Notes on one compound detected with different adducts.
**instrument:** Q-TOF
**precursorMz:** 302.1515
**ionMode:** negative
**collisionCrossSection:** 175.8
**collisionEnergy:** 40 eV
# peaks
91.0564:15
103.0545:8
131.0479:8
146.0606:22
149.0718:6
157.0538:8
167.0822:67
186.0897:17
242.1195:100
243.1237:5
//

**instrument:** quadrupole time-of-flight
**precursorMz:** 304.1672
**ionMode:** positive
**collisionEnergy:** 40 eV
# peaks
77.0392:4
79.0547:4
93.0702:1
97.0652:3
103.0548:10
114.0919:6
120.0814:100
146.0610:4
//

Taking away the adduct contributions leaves 303.1588 from 302.1515 as [M-H]-; 303.1599 from 304.1672 as [M+H]+.
Q: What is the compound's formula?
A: C16H21N3O3
Q: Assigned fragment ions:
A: from the [M+H]+ precursor, 146.0610 C9H8NO+; 120.0814 C8H10N+; 114.0919 C6H12NO+; 103.0548 C8H7+; 77.0392 C6H5+
Q: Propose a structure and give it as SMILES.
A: NC(=O)NC(Cc1ccccc1)C(=O)NC1CC2CCC1O2
Q: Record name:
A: 2-(carbamoylamino)-N-{7-oxabicyclo[2.2.1]heptan-2-yl}-3-phenylpropanamide
